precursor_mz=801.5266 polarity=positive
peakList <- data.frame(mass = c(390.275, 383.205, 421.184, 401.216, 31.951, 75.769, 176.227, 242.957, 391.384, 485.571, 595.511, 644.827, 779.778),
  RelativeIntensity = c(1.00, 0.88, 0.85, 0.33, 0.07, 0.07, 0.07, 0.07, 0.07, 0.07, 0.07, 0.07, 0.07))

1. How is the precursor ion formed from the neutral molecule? [2M+Na]+
2. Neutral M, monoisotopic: 389.2678
3. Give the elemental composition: C22H35N3O3
4. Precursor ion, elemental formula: C44H70N6NaO6+
5. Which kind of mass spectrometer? Bruker timsTOF Pro 2
6. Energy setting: 20 eV
7. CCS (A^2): 274.4
